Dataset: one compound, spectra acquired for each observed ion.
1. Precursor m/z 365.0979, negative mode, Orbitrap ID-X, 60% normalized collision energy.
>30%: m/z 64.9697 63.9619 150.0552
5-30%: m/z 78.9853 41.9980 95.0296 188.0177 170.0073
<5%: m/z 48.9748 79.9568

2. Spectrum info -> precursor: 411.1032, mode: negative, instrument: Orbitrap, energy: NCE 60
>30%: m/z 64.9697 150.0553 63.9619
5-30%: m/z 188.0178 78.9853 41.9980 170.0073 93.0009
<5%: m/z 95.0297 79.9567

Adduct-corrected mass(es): 366.1052 from 365.0979 as [M-H]-, 366.1050 from 411.1032 as [M+HCOO]-.
formula	C17H19FN2O4S
fragments	from the [M-H]- precursor, 95.0296 C6H4F-; 78.9853 CH3O2S-; 64.9697 HO2S-; 63.9619 O2S-; 41.9980 CNO-
smiles	COc1cccc(C(=O)NCCS(=O)(=O)NCc2ccc(F)cc2)c1
